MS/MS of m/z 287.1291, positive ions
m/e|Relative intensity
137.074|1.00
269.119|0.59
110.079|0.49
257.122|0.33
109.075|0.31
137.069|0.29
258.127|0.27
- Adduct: [M+H]+
- Anyone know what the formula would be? C15H15FN4O
- Fragment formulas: 269.119 C15H14FN4+, 258.127 C14H15FN4+, 137.069 C7H9N2O+, 109.075 C6H9N2+
- Loss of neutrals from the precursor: H2O (water) to 269.119
- Top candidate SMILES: N#Cc1ccc(F)c(CNC2CCOC2c2ccn[nH]2)c1
- Which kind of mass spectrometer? Bruker timsTOF Pro 2
- Which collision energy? 20 eV
- Collision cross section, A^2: 185.5
